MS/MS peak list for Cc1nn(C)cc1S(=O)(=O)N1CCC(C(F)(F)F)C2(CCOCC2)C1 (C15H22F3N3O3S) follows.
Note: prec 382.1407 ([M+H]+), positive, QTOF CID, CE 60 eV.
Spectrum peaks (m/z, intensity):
91.0544[8.4] <C7H7+> | 95.0600[37.6] <C5H7N2+> |
96.0681[45.7] <C5H8N2+> | 111.0550[22.0] |
123.0648[7.7] | 159.0228[100.0] |
164.0672[9.5] <C7H9F3N+> | 178.0837[29.0] <C8H11F3N+>
CCS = 185.4
